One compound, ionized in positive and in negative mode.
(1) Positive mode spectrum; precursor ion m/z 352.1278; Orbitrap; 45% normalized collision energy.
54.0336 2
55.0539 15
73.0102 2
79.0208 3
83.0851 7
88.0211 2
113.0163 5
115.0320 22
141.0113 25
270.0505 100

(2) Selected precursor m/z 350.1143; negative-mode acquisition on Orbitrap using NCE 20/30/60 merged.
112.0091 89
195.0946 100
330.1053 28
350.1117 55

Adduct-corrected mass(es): 351.1205 from 352.1278 as [M+H]+; 351.1216 from 350.1143 as [M-H]-.
Deduce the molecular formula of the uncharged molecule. C17H19F2N3OS
Q: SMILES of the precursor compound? O=C(Nc1ccc(F)cc1F)c1sc(NC2CCCCC2)nc1C
